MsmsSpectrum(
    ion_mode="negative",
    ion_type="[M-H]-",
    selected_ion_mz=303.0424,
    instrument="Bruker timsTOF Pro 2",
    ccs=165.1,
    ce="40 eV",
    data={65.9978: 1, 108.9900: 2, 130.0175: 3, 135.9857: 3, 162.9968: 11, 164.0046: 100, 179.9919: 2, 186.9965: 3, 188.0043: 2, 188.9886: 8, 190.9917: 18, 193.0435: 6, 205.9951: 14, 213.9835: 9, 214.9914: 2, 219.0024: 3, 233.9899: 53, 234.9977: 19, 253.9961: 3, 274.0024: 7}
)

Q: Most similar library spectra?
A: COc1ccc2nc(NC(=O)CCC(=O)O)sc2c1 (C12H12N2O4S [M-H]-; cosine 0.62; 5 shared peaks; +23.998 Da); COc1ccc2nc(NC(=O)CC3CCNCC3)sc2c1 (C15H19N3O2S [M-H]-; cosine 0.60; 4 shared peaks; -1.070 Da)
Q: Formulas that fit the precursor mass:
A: C12H11F3N2O2S (+1.1 ppm), C22H8O2 (-9.1 ppm), C14H10ClFN4O (-10.0 ppm); 75 CHNOPSFCl formulas within 10 ppm
Q: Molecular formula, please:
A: C12H11F3N2O2S
Q: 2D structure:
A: CCOc1ccc2nc(NC(=O)CC(F)(F)F)sc2c1
